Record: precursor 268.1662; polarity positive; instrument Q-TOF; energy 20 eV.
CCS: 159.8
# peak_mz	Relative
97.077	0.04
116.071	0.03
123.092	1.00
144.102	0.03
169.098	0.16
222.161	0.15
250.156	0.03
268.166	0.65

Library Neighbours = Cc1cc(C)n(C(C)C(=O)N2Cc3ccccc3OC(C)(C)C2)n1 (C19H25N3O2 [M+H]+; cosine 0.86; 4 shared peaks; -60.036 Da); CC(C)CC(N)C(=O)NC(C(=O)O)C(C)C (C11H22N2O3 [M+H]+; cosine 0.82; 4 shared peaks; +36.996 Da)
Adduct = [M+H]+
Formula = C13H21N3O3
Fragments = 222.161 C12H20N3O+; 144.102 C7H14NO2+; 123.092 C7H11N2+; 97.077 C5H9N2+
Rdbe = 5
Smiles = CCCN(CC(=O)O)C(=O)C(C)n1nc(C)cc1C
Name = 2-[2-(3,5-dimethyl-1H-pyrazol-1-yl)-N-propylpropanamido]acetic acid
